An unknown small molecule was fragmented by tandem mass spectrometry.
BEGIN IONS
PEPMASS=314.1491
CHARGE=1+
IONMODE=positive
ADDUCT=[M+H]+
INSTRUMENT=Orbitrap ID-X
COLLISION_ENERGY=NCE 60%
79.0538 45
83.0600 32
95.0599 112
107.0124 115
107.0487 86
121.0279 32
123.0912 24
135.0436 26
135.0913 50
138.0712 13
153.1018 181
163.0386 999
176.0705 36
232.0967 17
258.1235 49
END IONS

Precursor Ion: C17H20N3O3+
Formula: C17H19N3O3
Groups: amide; benzene ring; pyrazole
Smiles: Cc1cnn(CC2CN(C(=O)c3cccc4c3OCCO4)C2)c1
